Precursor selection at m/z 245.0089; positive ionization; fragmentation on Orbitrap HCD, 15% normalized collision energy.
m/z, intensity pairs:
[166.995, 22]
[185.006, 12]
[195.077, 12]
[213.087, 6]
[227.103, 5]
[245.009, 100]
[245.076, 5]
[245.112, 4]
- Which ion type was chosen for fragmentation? [M+Na]+
- State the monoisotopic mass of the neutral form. 222.0196
- Formulas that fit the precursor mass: C10H7ClN2O2 (+0.3 ppm), C9H7N2O3P (+1.1 ppm), C5H10ClF3N2S (-3.8 ppm), C6H8FN2O4P (-4.0 ppm), C6H5F3N4S (+4.4 ppm); 11 CHNOPSFCl formulas within 5 ppm
- Identify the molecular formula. C10H7ClN2O2
- Parent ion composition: C10H7ClN2NaO2+
